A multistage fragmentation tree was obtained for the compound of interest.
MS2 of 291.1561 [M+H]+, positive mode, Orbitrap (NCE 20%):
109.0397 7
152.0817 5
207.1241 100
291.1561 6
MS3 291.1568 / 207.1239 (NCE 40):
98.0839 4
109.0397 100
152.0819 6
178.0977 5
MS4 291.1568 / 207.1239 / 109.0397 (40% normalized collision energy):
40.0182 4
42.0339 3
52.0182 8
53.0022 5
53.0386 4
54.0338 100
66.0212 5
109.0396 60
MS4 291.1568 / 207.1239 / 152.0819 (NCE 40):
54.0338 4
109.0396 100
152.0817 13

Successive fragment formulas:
C13H19N6O2+, minus C3H4N2O gives C10H15N4O+, minus C5H10N2 gives C5H5N2O+
C13H19N6O2+, minus C3H4N2O gives C10H15N4O+, minus C3H5N gives C7H10N3O+
Empirical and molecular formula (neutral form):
C13H18N6O2
Connectivity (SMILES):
Cc1nc(CN2CCN(C(=O)c3ccnn3C)CC2)no1
